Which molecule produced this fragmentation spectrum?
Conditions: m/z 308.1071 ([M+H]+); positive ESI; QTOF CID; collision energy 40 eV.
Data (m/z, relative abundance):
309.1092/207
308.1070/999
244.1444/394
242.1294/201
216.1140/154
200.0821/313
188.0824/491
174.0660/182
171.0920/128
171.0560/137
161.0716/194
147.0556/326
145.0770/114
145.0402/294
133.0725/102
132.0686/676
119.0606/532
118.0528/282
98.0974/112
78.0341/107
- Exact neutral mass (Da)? 307.0991
- Can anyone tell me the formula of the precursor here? C14H18N3O3S+
- Which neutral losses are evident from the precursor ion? O2S (sulfur dioxide) to 244.1444
- Which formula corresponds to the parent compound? C14H17N3O3S
- Enter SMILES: CC1(C)CN(C(=O)c2cnc3ccccn23)CCS1(=O)=O
